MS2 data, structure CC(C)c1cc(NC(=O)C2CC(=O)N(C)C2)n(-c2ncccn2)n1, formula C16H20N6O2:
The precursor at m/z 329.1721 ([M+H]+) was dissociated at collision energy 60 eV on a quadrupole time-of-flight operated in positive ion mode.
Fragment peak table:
m/z|rel_int|Annotation
79.0296|31|C4H3N2+
96.0561|24|
98.0608|24|C5H8NO+
145.0515|59|C7H5N4+
162.0785|99|C7H8N5+
162.1032|89|C9H12N3+
188.0938|100|C9H10N5+
204.1252|94|C10H14N5+
